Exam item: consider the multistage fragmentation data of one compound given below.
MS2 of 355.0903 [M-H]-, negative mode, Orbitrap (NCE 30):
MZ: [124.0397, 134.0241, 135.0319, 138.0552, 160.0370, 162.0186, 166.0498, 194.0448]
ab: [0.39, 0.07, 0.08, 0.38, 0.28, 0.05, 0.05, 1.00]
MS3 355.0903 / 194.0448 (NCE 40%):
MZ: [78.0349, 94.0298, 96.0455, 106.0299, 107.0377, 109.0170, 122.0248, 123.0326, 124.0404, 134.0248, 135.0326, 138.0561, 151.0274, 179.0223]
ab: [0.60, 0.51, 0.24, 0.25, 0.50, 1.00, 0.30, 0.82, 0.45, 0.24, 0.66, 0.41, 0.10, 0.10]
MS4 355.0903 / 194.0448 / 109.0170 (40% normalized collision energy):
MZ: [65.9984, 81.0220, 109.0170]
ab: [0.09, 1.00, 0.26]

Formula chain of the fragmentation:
C16H14F3N2O4-, minus C7H6F3N gives C9H8NO4-, minus C4H5O2 gives C5H3NO2-
- Candidate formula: C16H15F3N2O4
- Top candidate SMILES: COc1cn(CC(=O)Nc2cccc(C(F)(F)F)c2)c(CO)cc1=O
